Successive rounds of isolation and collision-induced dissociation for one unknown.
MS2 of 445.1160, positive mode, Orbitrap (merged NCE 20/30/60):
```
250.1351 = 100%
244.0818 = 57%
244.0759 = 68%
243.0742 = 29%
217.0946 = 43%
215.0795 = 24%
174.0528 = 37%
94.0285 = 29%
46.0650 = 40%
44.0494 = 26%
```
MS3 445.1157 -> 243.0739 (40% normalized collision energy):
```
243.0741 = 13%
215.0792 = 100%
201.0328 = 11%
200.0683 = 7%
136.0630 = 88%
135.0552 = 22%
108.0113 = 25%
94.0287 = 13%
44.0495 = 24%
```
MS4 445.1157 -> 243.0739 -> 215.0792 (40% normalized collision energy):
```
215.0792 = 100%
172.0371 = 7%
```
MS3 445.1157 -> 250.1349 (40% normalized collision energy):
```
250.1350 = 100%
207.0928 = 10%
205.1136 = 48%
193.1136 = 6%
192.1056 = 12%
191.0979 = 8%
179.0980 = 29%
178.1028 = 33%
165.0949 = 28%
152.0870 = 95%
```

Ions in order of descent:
C18H20F3N4O4S+ -(C7H10N2O3S)-> C11H10F3N2O+ -(CO)-> C10H10F3N2+
Which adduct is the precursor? [M+H]+. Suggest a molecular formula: C18H19F3N4O4S. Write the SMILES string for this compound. CN(C)S(=O)(=O)c1c[nH]c(C(=O)N2CCNC(=O)C2c2ccc(C(F)(F)F)cc2)c1.
